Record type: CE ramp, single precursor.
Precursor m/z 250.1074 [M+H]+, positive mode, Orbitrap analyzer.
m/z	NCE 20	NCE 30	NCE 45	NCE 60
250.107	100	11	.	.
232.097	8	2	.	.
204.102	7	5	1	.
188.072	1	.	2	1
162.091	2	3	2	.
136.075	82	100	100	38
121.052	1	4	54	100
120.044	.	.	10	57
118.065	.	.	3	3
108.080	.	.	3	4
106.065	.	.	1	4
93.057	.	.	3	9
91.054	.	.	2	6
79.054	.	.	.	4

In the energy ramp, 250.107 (C13H16NO4+) starts as the base peak and 121.052 (C7H7NO+) ends as it.
1. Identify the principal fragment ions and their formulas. 136.075 C8H10NO+; 121.052 C7H7NO+; 120.044 C7H6NO+
2. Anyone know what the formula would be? C13H15NO4
3. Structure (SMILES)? COc1ccccc1N1CC(C(=O)O)CCC1=O
